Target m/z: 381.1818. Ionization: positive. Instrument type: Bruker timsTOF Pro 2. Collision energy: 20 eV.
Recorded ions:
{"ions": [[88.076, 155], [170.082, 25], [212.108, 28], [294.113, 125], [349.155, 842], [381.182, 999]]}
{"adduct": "[M+H]+", "neutral_mass": "380.1736", "formula": "C22H24N2O4", "smiles": "COCCN1CC(C(=O)Nc2cccc(-c3ccc4c(c3)CCO4)c2)CC1=O"}
